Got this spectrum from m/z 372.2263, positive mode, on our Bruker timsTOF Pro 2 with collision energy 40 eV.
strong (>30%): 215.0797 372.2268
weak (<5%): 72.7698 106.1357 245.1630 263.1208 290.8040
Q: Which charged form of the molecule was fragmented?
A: [M+Na]+
Q: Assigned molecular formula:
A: C19H31N3O3
Q: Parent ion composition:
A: C19H31N3NaO3+
Q: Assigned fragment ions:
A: 215.0797 C10H12N2NaO2+
Q: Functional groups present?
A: amide; pyrimidine
Q: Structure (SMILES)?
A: Cc1nc(C(C)(C)C)[nH]c(=O)c1C(=O)NCCOC1CCCCC1C
